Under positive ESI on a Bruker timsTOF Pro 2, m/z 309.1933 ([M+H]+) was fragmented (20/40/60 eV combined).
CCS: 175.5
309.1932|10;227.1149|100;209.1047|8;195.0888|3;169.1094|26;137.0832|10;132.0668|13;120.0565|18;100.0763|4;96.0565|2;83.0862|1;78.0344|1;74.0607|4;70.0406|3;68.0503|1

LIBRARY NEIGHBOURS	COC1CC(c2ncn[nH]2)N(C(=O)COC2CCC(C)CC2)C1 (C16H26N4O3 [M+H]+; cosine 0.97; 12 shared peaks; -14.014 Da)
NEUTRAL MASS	308.1848
FORMULA	C15H24N4O3
FRAGMENTS	227.1149 C9H15N4O3+, 169.1094 C7H13N4O+, 120.0565 C6H6N3+
SMILES	COC1CC(c2ncn[nH]2)N(C(=O)COC2CCCCC2)C1
